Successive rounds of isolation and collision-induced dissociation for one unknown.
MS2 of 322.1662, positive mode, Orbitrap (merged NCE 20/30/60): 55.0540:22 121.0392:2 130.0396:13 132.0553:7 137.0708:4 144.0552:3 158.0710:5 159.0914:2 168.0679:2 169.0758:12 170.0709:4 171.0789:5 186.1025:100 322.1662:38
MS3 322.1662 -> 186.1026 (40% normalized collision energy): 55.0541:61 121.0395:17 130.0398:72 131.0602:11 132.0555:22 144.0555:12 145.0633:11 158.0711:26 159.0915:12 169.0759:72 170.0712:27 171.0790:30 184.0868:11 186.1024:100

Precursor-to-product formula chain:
C18H20N5O+ -(C7H8N2O)-> C11H12N3+
Question: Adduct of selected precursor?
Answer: [M+H]+
Question: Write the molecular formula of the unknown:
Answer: C18H19N5O
Question: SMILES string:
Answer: c1cncc(N2CCC(COc3ccc(C4CC4)nn3)C2)c1C#N
Question: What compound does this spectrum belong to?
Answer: 3-(3-{[(6-cyclopropylpyridazin-3-yl)oxy]methyl}pyrrolidin-1-yl)pyridine-4-carbonitrile
